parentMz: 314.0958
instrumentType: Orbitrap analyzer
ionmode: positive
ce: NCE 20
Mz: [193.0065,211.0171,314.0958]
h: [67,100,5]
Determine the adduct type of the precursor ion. [M+H]+
Formula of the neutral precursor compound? C16H15N3O2S
Give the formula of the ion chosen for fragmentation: C16H16N3O2S+
Fragmentation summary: 193.0065 C8H5N2O2S+
Inferred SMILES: CCN(C(=O)c1cnc2scc(C)n2c1=O)c1ccccc1
